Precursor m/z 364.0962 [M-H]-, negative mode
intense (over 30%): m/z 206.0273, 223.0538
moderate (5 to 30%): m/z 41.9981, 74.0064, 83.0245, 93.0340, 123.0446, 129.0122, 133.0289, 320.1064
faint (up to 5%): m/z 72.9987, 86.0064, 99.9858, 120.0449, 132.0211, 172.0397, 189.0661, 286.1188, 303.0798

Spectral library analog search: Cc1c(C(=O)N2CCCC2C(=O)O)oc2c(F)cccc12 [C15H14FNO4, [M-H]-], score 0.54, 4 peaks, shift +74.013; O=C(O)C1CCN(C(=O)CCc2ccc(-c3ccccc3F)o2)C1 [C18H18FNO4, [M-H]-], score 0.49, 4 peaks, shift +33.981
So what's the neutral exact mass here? 365.1045
What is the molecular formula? C16H19N3O5S
Compound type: Organoheterocyclic compounds > Lactams > Beta lactams
NP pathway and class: Amino acids and Peptides; β-lactams; Penicillins
Structure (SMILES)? CC1(C)SC2C(NC(=O)C(N)c3ccc(O)cc3)C(=O)N2C1C(=O)O
What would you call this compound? amoxicillin
Which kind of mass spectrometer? Orbitrap ID-X
CE: merged NCE 15/20/60
